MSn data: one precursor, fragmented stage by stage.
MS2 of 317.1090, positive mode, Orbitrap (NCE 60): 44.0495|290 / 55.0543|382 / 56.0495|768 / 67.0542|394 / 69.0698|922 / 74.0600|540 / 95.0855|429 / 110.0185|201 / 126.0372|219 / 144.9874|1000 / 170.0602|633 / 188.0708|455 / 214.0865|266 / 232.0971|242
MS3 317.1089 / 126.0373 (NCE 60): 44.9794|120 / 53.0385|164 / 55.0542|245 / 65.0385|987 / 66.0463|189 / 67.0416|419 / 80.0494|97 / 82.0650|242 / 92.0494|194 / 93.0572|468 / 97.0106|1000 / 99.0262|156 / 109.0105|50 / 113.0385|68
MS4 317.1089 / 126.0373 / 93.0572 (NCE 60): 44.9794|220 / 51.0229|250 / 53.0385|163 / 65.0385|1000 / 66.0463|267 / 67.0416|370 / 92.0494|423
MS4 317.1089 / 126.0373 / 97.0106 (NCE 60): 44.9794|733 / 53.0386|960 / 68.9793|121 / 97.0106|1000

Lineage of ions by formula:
C14H22ClN2O2S+, minus C8H14ClNO2 gives C6H8NS+, minus HS gives C6H7N+
C14H22ClN2O2S+, minus C8H14ClNO2 gives C6H8NS+, minus CH3N gives C5H5S+
Q: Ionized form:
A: [M+H]+
Q: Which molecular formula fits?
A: C14H21ClN2O2S
Q: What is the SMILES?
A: CC1(C)CC(NC(=O)NCCc2ccc(Cl)s2)CCO1
